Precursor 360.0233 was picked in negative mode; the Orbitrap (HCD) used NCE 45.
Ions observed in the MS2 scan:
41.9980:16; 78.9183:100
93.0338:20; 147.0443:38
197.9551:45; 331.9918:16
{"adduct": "[M-H]-", "formula": "C17H16BrNO3", "smiles": "O=C(NCC1(O)CCOc2ccccc21)c1cccc(Br)c1"}
